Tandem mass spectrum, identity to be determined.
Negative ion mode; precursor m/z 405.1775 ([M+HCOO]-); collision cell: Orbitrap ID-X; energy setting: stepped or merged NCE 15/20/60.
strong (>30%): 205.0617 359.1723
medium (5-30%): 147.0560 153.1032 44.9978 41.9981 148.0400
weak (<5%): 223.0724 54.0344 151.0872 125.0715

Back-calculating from [M+HCOO]-, 405.1775 - 44.9982 yields a neutral mass of 360.1793 Da.
Tolerance 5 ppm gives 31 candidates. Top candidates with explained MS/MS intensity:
C16H26F2N4OS -0.7 ppm, 99%
C18H24N4O4 -1.3 ppm, 99%
C12H25N8O3P +1.6 ppm, 75%
C11H21FN10O3 +3.0 ppm, 75%
C11H24N10O2S -3.2 ppm, 99%
Tie-break: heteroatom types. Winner C18H24N4O4 (-1.3 ppm, RDBE 9); runner-up C11H24N10O2S needs more element kinds.
Working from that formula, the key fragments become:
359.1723 C18H23N4O4-, loss of formic acid from the adduct (CH2O2)
205.0617 C10H9N2O3-, loss of C9H16N2O3
153.1032 C8H13N2O-, loss of C11H12N2O5
147.0560 C8H7N2O-, loss of C11H18N2O5
41.9981 CNO-, loss of C18H25N3O5; cyanate
Rough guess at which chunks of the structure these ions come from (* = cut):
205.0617 *C(=O)NCc1cccc(OCC(N)=O)c1
153.1032 *N1CCCC1C(=O)NC1CC1
The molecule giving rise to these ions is NC(=O)COc1cccc(CNC(=O)N2CCCC2C(=O)NC2CC2)c1 (C18H24N4O4).
